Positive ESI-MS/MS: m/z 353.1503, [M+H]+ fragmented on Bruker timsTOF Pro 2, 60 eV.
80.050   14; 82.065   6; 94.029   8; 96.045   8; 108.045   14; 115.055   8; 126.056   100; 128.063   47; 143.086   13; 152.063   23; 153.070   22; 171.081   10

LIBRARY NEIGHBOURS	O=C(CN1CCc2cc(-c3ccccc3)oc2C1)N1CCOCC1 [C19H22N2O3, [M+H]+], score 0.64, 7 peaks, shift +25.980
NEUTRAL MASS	352.1423
CANDIDATE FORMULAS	C15H23F3N2O2S (-0.6 ppm), C20H20N2O4 (+2.0 ppm), C17H24N2O4S (-7.5 ppm), C9H21F4N6O2P (+8.7 ppm); 72 CHNOPSFCl formulas within 10 ppm
FORMULA	C20H20N2O4
GROUPS	amide; alcohol; benzene ring
NAME	1-{3-[5-(hydroxymethyl)-1,2-oxazol-3-yl]azetidin-1-yl}-2-(naphthalen-1-yloxy)propan-1-one
SMILES	CC(Oc1cccc2ccccc12)C(=O)N1CC(c2cc(CO)on2)C1
